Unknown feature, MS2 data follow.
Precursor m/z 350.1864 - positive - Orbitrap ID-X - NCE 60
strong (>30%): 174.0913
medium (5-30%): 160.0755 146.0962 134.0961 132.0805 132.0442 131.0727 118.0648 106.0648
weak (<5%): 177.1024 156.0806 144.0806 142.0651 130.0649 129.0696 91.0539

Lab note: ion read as [M+H]+, so M = 350.1864 - 1.0073 = 349.1791 Da.
The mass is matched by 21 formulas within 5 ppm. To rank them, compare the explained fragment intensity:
C21H23N3O2 +0.3 ppm, 99%
C18H24FN3O3 -3.0 ppm, 99%
C19H28NO3P -4.5 ppm, 99%
Equal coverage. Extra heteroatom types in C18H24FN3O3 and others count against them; C21H23N3O2 stands (+0.3 ppm, RDBE 12).
So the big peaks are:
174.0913 C11H12NO+, loss of C10H12N2O
160.0755 C10H10NO+, loss of C11H14N2O
146.0962 C10H12N+, loss of C11H12N2O2
132.0442 C8H6NO+, loss of C13H18N2O
131.0727 C9H9N+, loss of C12H15N2O2
What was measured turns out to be Cc1ccc(N2CC(NC(=O)N3CCCc4ccccc43)CC2=O)cc1, i.e. C21H23N3O2.
